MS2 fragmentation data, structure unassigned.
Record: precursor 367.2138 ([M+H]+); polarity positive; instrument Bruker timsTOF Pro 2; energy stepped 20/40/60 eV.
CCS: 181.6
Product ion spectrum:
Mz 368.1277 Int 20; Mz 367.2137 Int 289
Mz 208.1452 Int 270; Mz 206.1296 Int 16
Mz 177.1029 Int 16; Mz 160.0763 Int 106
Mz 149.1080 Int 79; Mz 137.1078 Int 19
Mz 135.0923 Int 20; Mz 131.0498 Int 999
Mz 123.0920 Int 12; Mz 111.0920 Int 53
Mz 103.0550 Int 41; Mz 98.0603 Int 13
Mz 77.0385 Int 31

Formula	C21H26N4O2
Rdbe	11
Smiles	Cc1nn(C)c(C)c1C1C(CNCc2cc3ccccc3o2)CC(=O)N1C
